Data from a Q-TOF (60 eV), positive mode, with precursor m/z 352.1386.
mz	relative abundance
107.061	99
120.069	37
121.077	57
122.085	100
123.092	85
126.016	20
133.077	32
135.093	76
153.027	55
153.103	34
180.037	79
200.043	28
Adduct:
[M+H]+
Assigned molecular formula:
C16H16F3N5O
Which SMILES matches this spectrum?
Cn1ccnc1C1OCCC1CNc1nc(C(F)(F)F)ccc1C#N
Title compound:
2-({[(2R,3S)-2-(1-methyl-1H-imidazol-2-yl)oxolan-3-yl]methyl}amino)-6-(trifluoromethyl)pyridine-3-carbonitrile
